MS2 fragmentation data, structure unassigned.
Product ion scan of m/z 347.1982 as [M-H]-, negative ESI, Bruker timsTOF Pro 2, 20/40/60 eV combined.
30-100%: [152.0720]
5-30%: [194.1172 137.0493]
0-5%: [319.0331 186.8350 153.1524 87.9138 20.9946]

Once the [M-H]- adduct is accounted for, M = 347.1982 + 1.0073 = 348.2055 Da.
At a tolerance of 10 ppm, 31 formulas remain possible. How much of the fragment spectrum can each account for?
C12H28N8O2S -0.3 ppm, 96%
C19H28N2O4 +1.6 ppm, 96%
C16H29FN2O5 -1.6 ppm, 96%
C14H29ClN6O2 +4.1 ppm, 96%
C15H24N8O2 +9.3 ppm, 96%
Fragments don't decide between C19H28N2O4 and C15H24N8O2 here. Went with C19H28N2O4 (+1.6 ppm, RDBE 7).
The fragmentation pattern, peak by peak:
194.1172 C11H16NO2-, loss of C8H11NO2
153.1524 C10H19N-, loss of C9H8NO4
152.0720 C8H10NO2-, loss of C11H17NO2
137.0493 C7H7NO2-, loss of C12H20NO2
Structure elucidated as COc1cc(NC(=O)C2(CC(=O)NC(C)C)CCCC2)cc(OC)c1; its formula is C19H28N2O4.
